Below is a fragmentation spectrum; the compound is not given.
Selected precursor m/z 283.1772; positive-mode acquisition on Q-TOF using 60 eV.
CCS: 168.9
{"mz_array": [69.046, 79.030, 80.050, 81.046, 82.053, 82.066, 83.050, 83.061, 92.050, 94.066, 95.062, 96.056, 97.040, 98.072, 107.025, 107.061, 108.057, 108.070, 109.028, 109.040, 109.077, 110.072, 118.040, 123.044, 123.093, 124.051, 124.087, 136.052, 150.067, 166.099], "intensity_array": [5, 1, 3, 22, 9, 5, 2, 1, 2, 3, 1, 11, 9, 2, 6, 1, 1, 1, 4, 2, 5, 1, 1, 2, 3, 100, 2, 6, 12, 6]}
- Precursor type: [M+H]+
- Top-ranked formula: C13H22N4O3
- Structure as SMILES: CC(C)c1nn(C)cc1NC(=O)NC1(CO)CCOC1
